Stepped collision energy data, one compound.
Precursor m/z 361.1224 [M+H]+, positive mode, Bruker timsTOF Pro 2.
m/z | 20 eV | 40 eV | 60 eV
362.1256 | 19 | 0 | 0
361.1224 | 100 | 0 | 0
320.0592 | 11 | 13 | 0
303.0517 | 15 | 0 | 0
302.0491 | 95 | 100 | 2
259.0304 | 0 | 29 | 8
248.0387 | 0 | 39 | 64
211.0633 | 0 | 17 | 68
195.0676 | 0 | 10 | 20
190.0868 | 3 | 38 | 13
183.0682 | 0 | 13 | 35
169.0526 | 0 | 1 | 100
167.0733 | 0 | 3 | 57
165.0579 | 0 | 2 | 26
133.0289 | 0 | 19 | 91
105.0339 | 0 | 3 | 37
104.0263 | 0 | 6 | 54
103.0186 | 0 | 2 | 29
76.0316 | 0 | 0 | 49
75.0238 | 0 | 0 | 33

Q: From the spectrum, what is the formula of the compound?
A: C18H20N2O4S
Q: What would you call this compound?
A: N1-ethyl-N3-(4-methanesulfonylphenyl)-N1-methylbenzene-1,3-dicarboxamide
Q: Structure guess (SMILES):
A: O=S(C)(=O)c1ccc(NC(=O)c2cccc(C(=O)N(C)CC)c2)cc1
